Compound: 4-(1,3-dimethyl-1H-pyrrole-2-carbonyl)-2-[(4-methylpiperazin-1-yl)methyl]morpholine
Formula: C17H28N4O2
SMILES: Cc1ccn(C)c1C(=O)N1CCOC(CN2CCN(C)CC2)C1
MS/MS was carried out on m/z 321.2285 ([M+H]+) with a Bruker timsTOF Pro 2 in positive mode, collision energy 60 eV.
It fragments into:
67.0542 (71), 70.0651 (32), 77.0388 (89), 78.0339 (33), 93.0575 (68), 94.0653 (203), 98.0838 (23), 122.0605 (999)
Ion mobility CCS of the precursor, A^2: 171.7
